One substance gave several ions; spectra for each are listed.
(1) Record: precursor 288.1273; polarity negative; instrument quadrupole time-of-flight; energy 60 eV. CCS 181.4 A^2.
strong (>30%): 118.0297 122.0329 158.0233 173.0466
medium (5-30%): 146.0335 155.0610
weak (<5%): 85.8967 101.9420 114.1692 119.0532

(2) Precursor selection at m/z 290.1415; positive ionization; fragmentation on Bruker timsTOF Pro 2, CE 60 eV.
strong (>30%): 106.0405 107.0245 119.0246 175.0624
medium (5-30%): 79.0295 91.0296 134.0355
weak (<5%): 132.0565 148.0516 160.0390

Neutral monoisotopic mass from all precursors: 289.1346 from 288.1273 as [M-H]-; 289.1342 from 290.1415 as [M+H]+.
{"formula": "C14H16FN5O", "fragments": "from the [M-H]- precursor, 173.0466 C8H5N4O-; 158.0233 C7H2N4O-; 118.0297 C7H4NO-", "smiles": "Cc1nc2ccc(NC(=O)N3CC(F)(C4CC4)C3)cn2n1"}
